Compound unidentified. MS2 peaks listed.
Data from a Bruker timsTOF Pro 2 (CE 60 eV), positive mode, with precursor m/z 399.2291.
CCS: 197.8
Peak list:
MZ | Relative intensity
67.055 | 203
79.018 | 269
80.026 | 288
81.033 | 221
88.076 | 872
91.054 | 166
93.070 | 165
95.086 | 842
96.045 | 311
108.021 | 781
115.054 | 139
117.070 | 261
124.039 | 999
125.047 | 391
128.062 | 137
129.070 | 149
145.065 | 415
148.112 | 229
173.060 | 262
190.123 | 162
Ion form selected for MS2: [M+H]+
Which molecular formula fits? C23H30N2O4
Translate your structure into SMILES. O=C(NCC1(N2CCOCC2)CCCCC1)c1ccc(COc2ccccc2)o1
